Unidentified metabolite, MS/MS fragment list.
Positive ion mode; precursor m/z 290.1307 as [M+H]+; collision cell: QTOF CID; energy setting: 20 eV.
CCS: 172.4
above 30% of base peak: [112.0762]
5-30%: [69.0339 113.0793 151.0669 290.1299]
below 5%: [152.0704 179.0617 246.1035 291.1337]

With [M+H]+ as the ion type, we get M = 290.1307 - 1.0073 = 289.1234.
Of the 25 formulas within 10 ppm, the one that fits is C15H16FN3O2 (+2.7 ppm, RDBE 9).
The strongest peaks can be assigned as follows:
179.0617 C9H8FN2O+, loss of C6H9NO
151.0669 C8H8FN2+, loss of C7H9NO2
112.0762 C6H10NO+, loss of C9H7FN2O
69.0339 C4H5O+, loss of C11H12FN3O
Assign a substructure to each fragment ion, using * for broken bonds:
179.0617 *c1nc(-c2ccc(C)cc2F)no1
112.0762 *C1CC(C)CC(=O)N1
69.0339 *C(=O)CC(*)C
The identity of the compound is Cc1ccc(-c2noc(C3CC(C)CC(=O)N3)n2)c(F)c1, formula C15H16FN3O2.
